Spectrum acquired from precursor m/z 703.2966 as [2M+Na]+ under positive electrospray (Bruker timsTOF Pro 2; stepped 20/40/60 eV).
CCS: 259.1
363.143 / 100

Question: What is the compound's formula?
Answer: C18H20N4O3
Question: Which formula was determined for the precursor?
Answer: C36H40N8NaO6+
Question: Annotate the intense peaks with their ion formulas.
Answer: 363.143 C18H20N4NaO3+
